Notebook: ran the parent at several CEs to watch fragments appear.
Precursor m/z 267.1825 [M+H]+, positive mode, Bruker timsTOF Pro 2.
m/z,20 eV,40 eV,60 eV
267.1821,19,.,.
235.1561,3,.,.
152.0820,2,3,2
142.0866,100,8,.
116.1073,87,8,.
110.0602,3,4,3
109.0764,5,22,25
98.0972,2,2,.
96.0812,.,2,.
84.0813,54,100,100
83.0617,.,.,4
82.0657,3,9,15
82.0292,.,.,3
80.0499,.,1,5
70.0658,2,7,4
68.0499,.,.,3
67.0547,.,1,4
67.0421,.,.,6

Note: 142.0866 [C7H12NO2+] is the top peak at low CE, replaced by 84.0813 [C5H10N+] once the energy is high.
fragments: 142.0866 C7H12NO2+; 116.1073 C6H14NO+; 109.0764 C6H9N2+; 84.0813 C5H10N+; 82.0657 C5H8N+
formula: C13H22N4O2
smiles: COC1CCCN(C(=O)NCCc2cnn(C)c2)C1
name: 3-methoxy-N-[2-(1-methyl-1H-pyrazol-4-yl)ethyl]piperidine-1-carboxamide
